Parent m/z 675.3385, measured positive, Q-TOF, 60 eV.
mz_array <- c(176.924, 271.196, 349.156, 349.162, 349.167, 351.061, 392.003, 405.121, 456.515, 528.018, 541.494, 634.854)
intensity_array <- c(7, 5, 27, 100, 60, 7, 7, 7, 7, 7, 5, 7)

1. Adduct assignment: [2M+Na]+
2. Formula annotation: C18H22N4O2
